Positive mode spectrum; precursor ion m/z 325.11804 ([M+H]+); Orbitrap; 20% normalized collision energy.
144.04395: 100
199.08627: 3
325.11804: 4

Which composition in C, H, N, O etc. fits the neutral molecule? C18H16N2O4. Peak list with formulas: 199.08627 C12H11N2O+; 144.04395 C9H6NO+. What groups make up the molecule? amide, benzene ring, indole. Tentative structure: Cc1cc(OC2CN(C(=O)c3ccc4[nH]ccc4c3)C2)cc(=O)o1.
